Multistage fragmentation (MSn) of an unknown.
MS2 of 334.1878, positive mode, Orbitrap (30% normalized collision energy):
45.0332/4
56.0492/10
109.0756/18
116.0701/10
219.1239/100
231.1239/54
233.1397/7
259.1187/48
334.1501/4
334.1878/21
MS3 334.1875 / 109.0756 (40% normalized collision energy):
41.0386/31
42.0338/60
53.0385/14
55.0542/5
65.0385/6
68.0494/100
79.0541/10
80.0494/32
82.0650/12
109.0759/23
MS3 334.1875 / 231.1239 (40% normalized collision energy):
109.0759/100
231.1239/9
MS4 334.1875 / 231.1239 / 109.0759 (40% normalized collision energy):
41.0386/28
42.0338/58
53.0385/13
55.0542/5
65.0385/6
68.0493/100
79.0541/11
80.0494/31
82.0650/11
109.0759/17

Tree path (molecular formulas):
C16H24N5O3+, minus C10H15N3O3 gives C6H9N2+
C16H24N5O3+, minus C4H9NO2 gives C12H15N4O+, minus C6H6N2O gives C6H9N2+
adduct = [M+H]+
formula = C16H23N5O3
smiles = CCc1cc(=O)n(CC(=O)NCCOC)c(-n2nc(C)cc2C)n1
